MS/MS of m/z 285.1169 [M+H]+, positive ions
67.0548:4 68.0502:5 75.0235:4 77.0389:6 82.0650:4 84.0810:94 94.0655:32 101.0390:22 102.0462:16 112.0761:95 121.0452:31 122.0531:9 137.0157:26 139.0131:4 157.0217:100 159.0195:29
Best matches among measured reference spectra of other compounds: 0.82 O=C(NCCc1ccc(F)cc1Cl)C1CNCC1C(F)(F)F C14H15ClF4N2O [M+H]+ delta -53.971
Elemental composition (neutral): C14H18ClFN2O
What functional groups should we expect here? amide; secondary amine; benzene ring; piperidine; aryl fluoride; aryl chloride
2D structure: CC(NC(=O)C1CCNCC1)c1ccc(Cl)c(F)c1
Instrument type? Bruker timsTOF Pro 2
Collision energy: 40 eV
CCS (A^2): 171.1
